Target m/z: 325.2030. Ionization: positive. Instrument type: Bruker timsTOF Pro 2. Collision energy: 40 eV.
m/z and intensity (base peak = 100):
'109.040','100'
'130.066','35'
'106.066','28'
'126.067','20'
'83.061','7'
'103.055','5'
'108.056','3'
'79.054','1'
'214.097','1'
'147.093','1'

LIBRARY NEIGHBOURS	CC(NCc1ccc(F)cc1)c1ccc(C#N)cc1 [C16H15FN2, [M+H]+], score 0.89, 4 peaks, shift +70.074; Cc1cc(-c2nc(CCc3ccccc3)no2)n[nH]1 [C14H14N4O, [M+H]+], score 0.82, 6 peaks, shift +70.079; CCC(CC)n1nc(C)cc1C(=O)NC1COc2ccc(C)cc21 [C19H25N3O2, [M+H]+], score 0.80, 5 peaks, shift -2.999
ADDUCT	[M+H]+
FORMULA	C19H24N4O
GROUPS	amide, nitrile, benzene ring, pyrazole
SMILES	CCC(CC)n1ncc(C(=O)NC(CC#N)c2ccccc2)c1C
